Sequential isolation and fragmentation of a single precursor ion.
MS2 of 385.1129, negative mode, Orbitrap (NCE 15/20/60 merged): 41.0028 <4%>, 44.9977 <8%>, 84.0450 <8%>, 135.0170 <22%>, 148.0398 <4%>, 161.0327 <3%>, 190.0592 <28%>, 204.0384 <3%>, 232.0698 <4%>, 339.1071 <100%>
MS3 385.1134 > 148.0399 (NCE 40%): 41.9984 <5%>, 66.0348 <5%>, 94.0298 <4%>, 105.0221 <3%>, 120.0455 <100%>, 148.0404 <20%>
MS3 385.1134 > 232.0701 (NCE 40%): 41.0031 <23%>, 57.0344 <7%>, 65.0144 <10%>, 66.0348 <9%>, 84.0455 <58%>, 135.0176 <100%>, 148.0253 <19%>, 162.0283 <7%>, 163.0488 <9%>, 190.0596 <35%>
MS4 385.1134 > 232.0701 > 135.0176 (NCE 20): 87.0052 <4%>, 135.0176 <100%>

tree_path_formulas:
C16H16F3N4O4- -(C8H10F3N3O2)-> C8H6NO2-
C16H16F3N4O4- -(C7H7NO3)-> C9H9F3N3O- -(C5H7NO)-> C4H2F3N2-
Question: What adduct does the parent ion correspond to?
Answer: [M+HCOO]-
Question: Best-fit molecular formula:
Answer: C15H15F3N4O2
Question: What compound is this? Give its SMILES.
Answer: O=C(CCc1ccc(=O)[nH]c1)N1CCn2nc(C(F)(F)F)cc2C1
